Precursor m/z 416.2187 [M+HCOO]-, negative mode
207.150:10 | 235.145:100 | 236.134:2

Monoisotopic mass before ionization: 371.2209. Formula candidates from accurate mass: C21H29N3O3 (-1.1 ppm), C19H28F3N3O (+5.5 ppm), C15H31F2N3O5 (-7.2 ppm), C16H35ClFN3OS (+8.5 ppm); 42 CHNOPSFCl formulas within 10 ppm. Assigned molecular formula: C21H29N3O3. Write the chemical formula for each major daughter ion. 235.145 C13H19N2O2-; 207.150 C12H19N2O-. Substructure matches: amide; lactam; methoxy; tertiary amine; benzene ring; piperidine. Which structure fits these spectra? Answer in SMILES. COc1ccccc1N1CC(C(=O)NC2CCN(CC3CC3)CC2)CC1=O. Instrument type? Bruker timsTOF Pro 2. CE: 40 eV. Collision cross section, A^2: 209.3.
